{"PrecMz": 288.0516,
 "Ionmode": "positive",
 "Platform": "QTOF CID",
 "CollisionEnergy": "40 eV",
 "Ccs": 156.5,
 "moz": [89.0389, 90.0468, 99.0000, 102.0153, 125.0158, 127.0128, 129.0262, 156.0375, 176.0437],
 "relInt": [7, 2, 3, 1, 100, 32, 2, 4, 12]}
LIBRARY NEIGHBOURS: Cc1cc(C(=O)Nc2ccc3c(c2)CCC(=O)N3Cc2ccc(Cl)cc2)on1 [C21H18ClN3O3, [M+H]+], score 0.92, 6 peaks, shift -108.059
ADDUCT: [M+H]+
FORMULA: C12H9ClF3N3
PRECURSOR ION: C12H10ClF3N3+
NAME: N-[(2-chlorophenyl)methyl]-4-(trifluoromethyl)pyrimidin-2-amine
SMILES: FC(F)(F)c1ccnc(NCc2ccccc2Cl)n1
